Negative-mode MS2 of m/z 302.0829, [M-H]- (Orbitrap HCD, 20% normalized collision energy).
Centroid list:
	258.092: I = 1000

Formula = C19H13NO3
Fragments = 258.092 C18H12NO-
Smiles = Cc1ccc2cc(-c3nc4ccccc4cc3C(=O)O)oc2c1
